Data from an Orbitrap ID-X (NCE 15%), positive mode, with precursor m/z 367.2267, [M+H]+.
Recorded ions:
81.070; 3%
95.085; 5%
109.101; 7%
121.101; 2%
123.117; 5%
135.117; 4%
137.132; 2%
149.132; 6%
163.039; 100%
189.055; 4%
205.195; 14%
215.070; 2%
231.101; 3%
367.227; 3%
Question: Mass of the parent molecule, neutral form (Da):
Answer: 366.2195
Question: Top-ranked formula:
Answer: C24H30O3
Question: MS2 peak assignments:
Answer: 205.195 C15H25+; 163.039 C9H7O3+; 149.132 C11H17+; 123.117 C9H15+; 109.101 C8H13+
Question: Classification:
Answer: Lipids and lipid-like molecules > Prenol lipids
Question: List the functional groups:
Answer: benzene ring, prenyl
Question: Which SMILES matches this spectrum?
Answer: C(C=C(C)C)CC(C)=CCCC(C)=CCOc1ccc2ccc(=O)oc2c1
Question: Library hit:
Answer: Umbelliprenin
